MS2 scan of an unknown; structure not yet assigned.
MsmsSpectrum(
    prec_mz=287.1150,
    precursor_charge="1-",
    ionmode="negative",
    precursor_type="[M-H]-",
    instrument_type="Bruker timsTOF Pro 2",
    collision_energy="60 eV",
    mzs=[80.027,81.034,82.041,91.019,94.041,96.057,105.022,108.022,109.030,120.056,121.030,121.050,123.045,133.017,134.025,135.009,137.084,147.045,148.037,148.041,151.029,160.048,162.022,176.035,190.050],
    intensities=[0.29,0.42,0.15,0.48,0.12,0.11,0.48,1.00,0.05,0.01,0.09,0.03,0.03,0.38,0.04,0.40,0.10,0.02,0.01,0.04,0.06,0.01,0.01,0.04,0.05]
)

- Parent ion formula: C14H15N4O3-
- What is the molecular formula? C14H16N4O3
- Sum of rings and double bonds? 9
- 2D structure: COc1ccc(C(=O)NC2CCc3ncnn3C2)c(O)c1
